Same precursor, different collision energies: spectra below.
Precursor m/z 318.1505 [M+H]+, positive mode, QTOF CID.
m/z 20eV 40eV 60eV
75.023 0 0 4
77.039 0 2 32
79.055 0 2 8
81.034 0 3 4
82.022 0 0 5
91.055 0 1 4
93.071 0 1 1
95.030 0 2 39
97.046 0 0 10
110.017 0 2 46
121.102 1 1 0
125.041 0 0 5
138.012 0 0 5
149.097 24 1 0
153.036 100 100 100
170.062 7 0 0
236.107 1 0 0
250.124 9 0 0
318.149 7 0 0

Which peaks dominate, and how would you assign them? 153.036 C8H6FO2+; 110.017 C6H3FO+; 95.030 C6H4F+; 77.039 C6H5+. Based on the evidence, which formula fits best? C18H20FNO3. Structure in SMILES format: COc1ccc(C(=O)N2CCCCCC2c2ccco2)c(F)c1.
